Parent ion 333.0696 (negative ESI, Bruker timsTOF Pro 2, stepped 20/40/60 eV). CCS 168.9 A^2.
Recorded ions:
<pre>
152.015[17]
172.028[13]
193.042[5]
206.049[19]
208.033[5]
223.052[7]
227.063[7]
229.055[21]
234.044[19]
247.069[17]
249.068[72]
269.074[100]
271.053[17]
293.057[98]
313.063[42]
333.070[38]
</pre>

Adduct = [M-H]-
Formula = C16H12F2N2O4
Smiles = c1(F)cc(F)c(NC(=O)c2cccc(C(=O)O)c2)cc1NC(C)=O
